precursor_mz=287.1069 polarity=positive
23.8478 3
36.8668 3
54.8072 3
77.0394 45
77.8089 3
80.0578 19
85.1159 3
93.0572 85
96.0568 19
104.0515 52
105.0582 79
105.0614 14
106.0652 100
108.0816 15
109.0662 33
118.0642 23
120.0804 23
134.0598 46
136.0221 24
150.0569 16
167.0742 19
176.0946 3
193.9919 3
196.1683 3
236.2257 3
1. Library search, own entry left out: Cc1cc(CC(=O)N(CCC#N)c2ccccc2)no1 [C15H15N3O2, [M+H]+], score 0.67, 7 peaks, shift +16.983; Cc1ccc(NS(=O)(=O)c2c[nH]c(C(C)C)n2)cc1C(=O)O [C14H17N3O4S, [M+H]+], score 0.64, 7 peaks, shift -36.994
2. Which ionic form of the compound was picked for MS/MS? [M+NH4]+
3. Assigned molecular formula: C12H15NO4S
4. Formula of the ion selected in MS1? C12H19N2O4S+
5. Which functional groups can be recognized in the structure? carboxylic acid; aniline nitrogen; sulfonamide; benzene ring
6. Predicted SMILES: C=CCCS(=O)(=O)Nc1cc(C)cc(C(=O)O)c1
7. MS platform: Bruker timsTOF Pro 2
8. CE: 60 eV
9. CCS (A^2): 168.7
